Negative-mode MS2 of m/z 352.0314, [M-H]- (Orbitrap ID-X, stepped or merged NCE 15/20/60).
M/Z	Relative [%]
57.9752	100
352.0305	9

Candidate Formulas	C15H15NO5S2 (-1.4 ppm), C8H18ClFN3O5PS (+2.7 ppm), C10H11Cl2F2N7O (+4.7 ppm), C9H11F4NO9 (+4.8 ppm); 62 CHNOPSFCl formulas within 5 ppm
Formula	C15H15NO5S2
Smiles	CCOC(=O)COc1ccc(C=C2SC(=S)NC2=O)cc1OC
Name	IMR-1
